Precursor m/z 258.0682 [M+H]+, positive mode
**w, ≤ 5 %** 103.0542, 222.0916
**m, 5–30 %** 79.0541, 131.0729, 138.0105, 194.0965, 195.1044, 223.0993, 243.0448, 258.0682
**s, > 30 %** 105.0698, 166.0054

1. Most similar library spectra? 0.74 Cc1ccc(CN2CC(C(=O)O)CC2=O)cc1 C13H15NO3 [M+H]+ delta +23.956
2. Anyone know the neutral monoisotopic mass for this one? 257.0607
3. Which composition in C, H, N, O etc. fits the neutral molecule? C15H12ClNO
4. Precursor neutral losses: CH3 (a methyl radical) to 243.0448; Cl (a chlorine radical) to 223.0993
5. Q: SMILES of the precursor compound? Cc1ccc(C2=Nc3ccc(Cl)cc3OC2)cc1
6. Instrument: Orbitrap ID-X
7. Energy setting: NCE 45
